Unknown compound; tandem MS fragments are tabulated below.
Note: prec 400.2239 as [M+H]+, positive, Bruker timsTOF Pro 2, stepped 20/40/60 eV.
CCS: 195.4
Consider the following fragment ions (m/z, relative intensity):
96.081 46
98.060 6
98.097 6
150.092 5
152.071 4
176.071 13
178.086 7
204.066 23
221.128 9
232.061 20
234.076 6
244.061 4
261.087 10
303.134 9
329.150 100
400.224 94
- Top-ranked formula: C22H29N3O4
- Chemical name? 1-cyclopentyl-N-[2-methoxy-5-(pyrrolidine-1-carbonyl)phenyl]-5-oxopyrrolidine-3-carboxamide
- Structure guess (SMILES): COc1ccc(C(=O)N2CCCC2)cc1NC(=O)C1CC(=O)N(C2CCCC2)C1
